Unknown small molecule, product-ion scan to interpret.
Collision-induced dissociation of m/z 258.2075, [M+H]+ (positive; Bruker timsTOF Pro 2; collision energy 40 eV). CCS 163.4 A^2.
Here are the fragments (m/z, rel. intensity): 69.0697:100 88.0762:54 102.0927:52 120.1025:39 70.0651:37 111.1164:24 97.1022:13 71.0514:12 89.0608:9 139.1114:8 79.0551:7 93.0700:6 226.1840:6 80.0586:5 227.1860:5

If [M+H]+ is correct, the neutral compound is 258.2075 - 1.0073 = 257.2002 Da.
With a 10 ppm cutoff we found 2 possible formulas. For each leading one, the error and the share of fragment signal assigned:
C14H27NO3 +4.4 ppm, 89%
C12H24FN5 -5.3 ppm, 66%
C12H24FN5 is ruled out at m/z 102.0927, a fragment that C14H27NO3 explains as C5H12NO+.
Fragment-based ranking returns C14H27NO3; error = +4.4 ppm, RDBE = 2.
Fragment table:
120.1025 C5H14NO2+, loss of C9H14O
102.0927 C5H12NO+, loss of C9H16O2
88.0762 C4H10NO+, loss of C10H18O2
70.0651 C4H8N+, loss of C10H20O3
69.0697 C5H9+, loss of C9H19NO3
Suggested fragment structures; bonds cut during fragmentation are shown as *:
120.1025 *N(C)CC(O)COC
102.0927 *C(COC)CN(*)C
88.0762 *CC(O)CN(*)C
We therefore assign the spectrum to COCC(O)CN(C)C(=O)CC1CCCCCC1, a compound of formula C14H27NO3.
